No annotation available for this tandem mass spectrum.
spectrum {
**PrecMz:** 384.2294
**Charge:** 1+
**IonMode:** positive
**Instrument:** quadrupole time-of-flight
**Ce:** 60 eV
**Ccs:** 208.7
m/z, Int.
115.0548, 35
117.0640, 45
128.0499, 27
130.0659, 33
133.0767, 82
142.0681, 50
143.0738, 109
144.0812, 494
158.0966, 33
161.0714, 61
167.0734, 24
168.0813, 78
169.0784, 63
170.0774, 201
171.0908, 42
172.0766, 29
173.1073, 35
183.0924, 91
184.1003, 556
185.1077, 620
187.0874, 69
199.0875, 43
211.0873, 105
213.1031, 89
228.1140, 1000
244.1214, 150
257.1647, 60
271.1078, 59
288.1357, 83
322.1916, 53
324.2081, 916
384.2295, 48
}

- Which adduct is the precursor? [M+H]+
- What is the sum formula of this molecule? C22H29N3O3
- SMILES: Cc1nn(-c2ccc(C(=O)NC3CCCC3(C)C)cc2)c(C)c1CCC(=O)O
- Known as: 3-(1-{4-[(2,2-dimethylcyclopentyl)carbamoyl]phenyl}-3,5-dimethyl-1H-pyrazol-4-yl)propanoic acid
